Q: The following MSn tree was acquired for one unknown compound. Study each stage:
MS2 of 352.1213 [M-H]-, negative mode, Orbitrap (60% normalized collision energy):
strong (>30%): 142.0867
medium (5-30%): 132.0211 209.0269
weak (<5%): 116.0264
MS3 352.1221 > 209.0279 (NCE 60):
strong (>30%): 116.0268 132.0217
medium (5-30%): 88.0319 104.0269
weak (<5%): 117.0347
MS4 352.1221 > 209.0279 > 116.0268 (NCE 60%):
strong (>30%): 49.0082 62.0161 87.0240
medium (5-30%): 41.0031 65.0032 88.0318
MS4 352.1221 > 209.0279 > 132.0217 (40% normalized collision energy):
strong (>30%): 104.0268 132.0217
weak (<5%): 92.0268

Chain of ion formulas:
C17H22NO5S- -(C7H13NO2)-> C10H9O3S- -(C2H5O2S)-> C8H4O-
Q: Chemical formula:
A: C17H23NO5S
Q: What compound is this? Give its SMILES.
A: C(=O)(O)C1(NC(=O)Cc2ccc(S(=O)(=O)CC)cc2)CCCCC1
